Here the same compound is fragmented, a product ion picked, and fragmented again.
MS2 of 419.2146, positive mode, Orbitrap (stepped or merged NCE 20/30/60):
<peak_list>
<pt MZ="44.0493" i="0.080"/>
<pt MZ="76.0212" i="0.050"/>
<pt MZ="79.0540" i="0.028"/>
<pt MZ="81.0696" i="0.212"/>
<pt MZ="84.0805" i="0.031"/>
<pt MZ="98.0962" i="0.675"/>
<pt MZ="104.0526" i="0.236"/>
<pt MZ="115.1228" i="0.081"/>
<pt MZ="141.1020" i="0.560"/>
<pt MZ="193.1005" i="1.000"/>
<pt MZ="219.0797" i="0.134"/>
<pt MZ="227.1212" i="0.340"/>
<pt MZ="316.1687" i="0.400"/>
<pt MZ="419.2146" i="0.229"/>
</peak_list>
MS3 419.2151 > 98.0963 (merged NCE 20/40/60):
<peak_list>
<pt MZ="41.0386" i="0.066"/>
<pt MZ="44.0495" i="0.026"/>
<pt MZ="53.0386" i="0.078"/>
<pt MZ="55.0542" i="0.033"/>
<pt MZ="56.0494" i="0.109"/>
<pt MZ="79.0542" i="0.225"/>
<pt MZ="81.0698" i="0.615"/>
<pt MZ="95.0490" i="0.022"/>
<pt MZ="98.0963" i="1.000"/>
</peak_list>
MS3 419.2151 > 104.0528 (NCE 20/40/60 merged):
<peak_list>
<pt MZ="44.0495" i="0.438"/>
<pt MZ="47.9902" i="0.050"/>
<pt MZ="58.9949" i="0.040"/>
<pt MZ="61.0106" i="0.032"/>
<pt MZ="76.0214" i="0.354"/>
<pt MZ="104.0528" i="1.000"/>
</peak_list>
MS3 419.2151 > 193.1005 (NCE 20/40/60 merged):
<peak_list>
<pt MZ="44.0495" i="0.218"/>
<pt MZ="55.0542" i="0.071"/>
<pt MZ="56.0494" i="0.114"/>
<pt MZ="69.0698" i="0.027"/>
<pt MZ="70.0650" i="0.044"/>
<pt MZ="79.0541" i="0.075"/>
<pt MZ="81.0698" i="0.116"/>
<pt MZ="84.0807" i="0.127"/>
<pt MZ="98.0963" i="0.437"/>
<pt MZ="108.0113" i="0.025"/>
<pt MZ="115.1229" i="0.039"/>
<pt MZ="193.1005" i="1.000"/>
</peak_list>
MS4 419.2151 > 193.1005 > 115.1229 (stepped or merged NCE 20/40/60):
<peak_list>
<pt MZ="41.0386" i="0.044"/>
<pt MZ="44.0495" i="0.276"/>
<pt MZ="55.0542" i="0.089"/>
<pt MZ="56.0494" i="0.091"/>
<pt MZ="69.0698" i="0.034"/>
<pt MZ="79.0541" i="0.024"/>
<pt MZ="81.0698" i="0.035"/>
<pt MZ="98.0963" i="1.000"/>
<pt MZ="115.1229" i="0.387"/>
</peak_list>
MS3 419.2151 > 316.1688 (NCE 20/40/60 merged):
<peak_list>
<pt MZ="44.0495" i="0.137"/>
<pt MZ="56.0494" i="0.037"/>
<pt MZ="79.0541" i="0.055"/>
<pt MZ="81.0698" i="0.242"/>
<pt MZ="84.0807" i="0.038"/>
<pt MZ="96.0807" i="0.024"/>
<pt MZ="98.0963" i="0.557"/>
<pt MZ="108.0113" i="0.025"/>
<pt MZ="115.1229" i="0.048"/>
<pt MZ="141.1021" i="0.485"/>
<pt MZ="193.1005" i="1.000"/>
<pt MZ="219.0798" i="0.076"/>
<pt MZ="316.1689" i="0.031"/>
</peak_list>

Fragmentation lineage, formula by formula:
C18H35N4O3S2+ -(C12H23N3O3S2)-> C6H12N+
C18H35N4O3S2+ -(C14H25N3O3S)-> C4H10NS+
C18H35N4O3S2+ -(C11H18N2OS)-> C7H17N2O2S+ -(CH2O2S)-> C6H15N2+
C18H35N4O3S2+ -(C4H9NS)-> C14H26N3O3S+
- By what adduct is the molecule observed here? [M+H]+
- Molecular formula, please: C18H34N4O3S2
- Structure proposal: CS(=O)(=O)NCC1CCCCN1C(=O)NCC1(N2CCSCC2)CCCC1
